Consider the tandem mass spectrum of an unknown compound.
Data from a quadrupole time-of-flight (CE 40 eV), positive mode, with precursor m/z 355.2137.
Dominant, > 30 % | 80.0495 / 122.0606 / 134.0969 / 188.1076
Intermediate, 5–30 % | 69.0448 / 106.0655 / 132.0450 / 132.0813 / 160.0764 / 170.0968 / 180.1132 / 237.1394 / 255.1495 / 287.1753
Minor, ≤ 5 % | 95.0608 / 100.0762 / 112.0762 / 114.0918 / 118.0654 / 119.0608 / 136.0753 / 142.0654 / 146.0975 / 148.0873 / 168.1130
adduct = [M+H]+
neutral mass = 354.2056
precursor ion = C20H27N4O2+
formula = C20H26N4O2
groups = amide; methoxy; tertiary amine; benzene ring; pyrrolidine; imidazole
smiles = C1Cc2ccccc2N(C(=O)CCN2CC(OC)CC2c2ncc[nH]2)C1
